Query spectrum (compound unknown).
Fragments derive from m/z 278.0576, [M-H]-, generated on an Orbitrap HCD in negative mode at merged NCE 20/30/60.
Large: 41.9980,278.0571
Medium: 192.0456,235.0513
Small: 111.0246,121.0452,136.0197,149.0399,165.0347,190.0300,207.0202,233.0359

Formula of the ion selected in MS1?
C12H9FN3O4-
What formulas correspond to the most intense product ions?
235.0513 C11H8FN2O3-; 192.0456 C10H7FNO2-; 41.9980 CNO-
Neutral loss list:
CHNO (isocyanic acid) to 235.0513
Which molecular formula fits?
C12H10FN3O4
Compound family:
Organoheterocyclic compounds > Azolidines > Imidazolidines
What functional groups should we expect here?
amide, imide, urea, benzene ring, aryl fluoride
2D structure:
NC(=O)C1CC2(NC(=O)NC2=O)c2cc(F)ccc2O1
Q: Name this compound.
Fidarestat
